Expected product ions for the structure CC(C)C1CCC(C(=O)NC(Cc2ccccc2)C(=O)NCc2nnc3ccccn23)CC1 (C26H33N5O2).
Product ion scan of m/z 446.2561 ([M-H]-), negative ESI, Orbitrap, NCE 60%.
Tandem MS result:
41.998: 15 "CNO-", 91.029: 9, 118.040: 100 "C6H4N3-", 158.060: 6, 168.138: 21, 172.038: 9, 173.046: 6 "C8H5N4O-", 261.089: 7 "C16H11N3O-"
